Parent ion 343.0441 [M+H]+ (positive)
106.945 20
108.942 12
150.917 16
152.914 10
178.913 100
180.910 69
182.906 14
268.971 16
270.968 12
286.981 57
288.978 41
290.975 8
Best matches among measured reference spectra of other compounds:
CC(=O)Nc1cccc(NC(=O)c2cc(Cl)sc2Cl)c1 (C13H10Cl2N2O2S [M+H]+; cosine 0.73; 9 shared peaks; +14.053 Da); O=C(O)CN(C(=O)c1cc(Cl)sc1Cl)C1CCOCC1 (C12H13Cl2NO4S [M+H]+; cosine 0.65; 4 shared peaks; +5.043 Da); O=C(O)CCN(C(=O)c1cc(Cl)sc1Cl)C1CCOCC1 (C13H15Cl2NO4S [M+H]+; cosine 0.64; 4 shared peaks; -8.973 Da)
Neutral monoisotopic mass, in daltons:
342.0360
Possible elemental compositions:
C15H16Cl2N2OS (+2.3 ppm), C18H14O3S2 (-4.7 ppm), C12H14Cl2F2N2O3 (+5.5 ppm), C9H2F4N10O (+5.6 ppm), C10H18ClF3O3S2 (+8.8 ppm); 134 CHNOPSFCl formulas within 10 ppm
What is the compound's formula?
C15H16Cl2N2OS
Which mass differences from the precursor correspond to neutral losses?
C4H8 (butene) to 286.981
Substructure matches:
amide; aniline nitrogen; benzene ring; thiophene; aryl chloride
Can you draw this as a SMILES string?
CC(C)(C)Nc1ccccc1NC(=O)c1cc(Cl)sc1Cl
Instrument:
Bruker timsTOF Pro 2
Energy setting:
20/40/60 eV combined
CCS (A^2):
174.5
